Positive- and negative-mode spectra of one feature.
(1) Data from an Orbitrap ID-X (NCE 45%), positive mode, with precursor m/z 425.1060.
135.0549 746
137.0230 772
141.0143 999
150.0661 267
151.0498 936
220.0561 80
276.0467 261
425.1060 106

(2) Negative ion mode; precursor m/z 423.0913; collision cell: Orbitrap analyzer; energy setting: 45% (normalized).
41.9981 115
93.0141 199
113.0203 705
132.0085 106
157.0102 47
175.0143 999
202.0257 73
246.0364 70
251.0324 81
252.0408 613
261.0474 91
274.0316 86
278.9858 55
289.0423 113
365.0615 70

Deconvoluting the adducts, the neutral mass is 424.0987 from 425.1060 as [M+H]+, 424.0986 from 423.0913 as [M-H]-.
Formula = C21H14F2N4O4
Fragments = from the [M+H]+ precursor, 150.0661 C7H8N3O+, 141.0143 C7H3F2O+, 135.0549 C7H7N2O+
Smiles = COc1ccc(-c2noc(-c3ccc(NC(=O)c4cc(F)cc(F)c4)cc3O)n2)cn1
